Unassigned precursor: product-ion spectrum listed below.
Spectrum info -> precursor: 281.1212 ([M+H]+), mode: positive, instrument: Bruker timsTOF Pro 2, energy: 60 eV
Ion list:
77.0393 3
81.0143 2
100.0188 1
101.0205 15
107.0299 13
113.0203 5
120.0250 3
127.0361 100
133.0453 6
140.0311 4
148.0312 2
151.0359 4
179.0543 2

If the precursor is [M+H]+, then M = 281.1212 - 1.0073 = 280.1139 Da.
For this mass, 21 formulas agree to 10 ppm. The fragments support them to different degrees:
C5H16ClF3N8 +0.2 ppm, 68%
C8H20N6OS2 -0.3 ppm, 82%
C13H14F2N4O +1.3 ppm, 100%
C10H15F3N4O2 -2.8 ppm, 80%
C11H19F2N2O2P -4.6 ppm, 80%
Going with C13H14F2N4O here - most fragments fit it, +1.3 ppm off, RDBE 8.
Given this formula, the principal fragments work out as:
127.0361 C7H5F2+, loss of C6H10N4O
113.0203 C6H3F2+, loss of C7H12N4O
Q: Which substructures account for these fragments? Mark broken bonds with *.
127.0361 *Cc1ccc(F)cc1F
113.0203 *c1ccc(F)cc1F
Formula C13H14F2N4O - structure CC(=O)N(C)Cc1cn(Cc2ccc(F)cc2F)nn1.
